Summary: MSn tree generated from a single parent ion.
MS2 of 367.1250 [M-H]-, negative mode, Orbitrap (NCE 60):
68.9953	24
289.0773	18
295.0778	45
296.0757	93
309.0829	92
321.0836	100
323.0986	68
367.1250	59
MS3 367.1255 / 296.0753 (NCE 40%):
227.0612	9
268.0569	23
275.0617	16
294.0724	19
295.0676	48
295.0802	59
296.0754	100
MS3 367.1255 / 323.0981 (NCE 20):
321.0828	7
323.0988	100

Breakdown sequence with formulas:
C21H17F2N2O2-, minus CH8FO2 gives C20H9FN2-
C21H17F2N2O2-, minus C2H4O gives C19H13F2N2O-
- Candidate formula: C21H18F2N2O2
- Please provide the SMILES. C1CN(c2ccc(-c3ccncc3-c3cc(F)c(O)c(F)c3)cc2)CCO1
